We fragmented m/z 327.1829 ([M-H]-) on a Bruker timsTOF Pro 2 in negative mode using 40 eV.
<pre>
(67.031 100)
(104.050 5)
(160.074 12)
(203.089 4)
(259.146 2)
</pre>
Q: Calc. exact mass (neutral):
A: 328.1899
Q: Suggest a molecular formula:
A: C18H24N4O2
Q: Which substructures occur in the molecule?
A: amide; benzene ring; pyrazole
Q: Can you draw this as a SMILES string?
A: CCC(C)NC(=O)c1cccc(CNC(=O)CCn2cccn2)c1
Q: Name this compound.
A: N-(butan-2-yl)-3-{[3-(1H-pyrazol-1-yl)propanamido]methyl}benzamide
